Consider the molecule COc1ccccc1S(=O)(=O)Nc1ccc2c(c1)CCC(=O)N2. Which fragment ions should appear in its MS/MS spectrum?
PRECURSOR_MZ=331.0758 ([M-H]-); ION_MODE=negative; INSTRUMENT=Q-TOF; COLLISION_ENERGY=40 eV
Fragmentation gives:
160.0642:100 251.0830:96 315.0448:55 252.0892:52 331.0757:26 145.0411:14 225.0786:14 133.0538:13
Ion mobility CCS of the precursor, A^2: 176.6
